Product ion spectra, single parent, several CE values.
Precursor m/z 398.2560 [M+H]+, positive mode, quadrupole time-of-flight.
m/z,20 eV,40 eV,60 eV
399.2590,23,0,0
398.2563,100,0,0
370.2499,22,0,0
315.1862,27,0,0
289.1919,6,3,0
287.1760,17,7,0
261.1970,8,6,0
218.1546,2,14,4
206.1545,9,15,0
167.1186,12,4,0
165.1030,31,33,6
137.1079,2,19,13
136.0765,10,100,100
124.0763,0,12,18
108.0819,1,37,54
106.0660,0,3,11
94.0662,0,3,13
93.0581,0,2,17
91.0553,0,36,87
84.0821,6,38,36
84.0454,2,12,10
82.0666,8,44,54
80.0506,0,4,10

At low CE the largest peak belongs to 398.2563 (C22H32N5O2+); by high CE, 136.0765 (C8H10NO+) is largest.
formula	C22H31N5O2
smiles	C1C(OCCCc2ccccc2)CCN1C(=O)c1nnn(C2CCNCC2)c1C
